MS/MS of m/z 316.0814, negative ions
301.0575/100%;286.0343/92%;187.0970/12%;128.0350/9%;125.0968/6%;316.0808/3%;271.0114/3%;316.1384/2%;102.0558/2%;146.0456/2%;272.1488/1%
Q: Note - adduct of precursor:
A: [M-H]-
Q: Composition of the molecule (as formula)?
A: C16H15NO6
Q: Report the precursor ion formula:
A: C16H14NO6-
Q: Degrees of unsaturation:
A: 10
Q: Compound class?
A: Benzoquinolines
Q: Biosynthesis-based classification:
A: Alkaloids; Anthranilic acid alkaloids; Acridone alkaloids
Q: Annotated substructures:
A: phenol, methoxy, benzene ring, pyridine
Q: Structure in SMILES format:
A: COc1c(O)ccc2c(=O)c3c(O)cc(O)c(OC)c3n(C)c12
Q: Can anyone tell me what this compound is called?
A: buxifoliadine-H
Q: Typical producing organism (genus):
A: Atalantia
Q: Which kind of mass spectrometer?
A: Orbitrap ID-X
Q: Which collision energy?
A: NCE 30
